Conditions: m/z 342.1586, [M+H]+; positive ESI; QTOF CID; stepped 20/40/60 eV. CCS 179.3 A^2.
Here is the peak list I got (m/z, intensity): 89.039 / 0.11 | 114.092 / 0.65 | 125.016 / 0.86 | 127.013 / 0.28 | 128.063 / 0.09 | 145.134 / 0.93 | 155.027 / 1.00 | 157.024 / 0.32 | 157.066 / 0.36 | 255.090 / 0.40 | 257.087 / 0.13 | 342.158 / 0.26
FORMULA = C16H24ClN3O3
NAME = 3-[(4-chloro-2-methoxyphenyl)methyl]-1-methyl-1-[2-(morpholin-4-yl)ethyl]urea
SMILES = COc1cc(Cl)ccc1CNC(=O)N(C)CCN1CCOCC1
